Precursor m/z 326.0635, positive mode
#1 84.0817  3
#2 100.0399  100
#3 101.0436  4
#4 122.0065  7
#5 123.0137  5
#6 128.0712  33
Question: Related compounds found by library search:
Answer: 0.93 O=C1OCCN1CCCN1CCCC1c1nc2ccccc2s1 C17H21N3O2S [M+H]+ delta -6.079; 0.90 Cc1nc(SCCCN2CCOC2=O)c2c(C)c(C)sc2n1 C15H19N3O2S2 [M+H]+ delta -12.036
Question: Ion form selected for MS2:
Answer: [M+H]+
Question: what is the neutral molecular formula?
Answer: C13H15N3O3S2
Question: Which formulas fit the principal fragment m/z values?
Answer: 128.0712 C6H10NO2+, 123.0137 C6H5NS+, 100.0399 C4H6NO2+, 84.0817 C5H10N+
Question: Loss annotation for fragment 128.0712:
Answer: C7H6N2OS2
Question: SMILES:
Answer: C1(=O)OCCN1CCCSc1nnc(-c2sccc2C)o1
Question: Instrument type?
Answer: Bruker timsTOF Pro 2
Question: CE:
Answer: 60 eV
Question: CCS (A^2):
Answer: 174.4
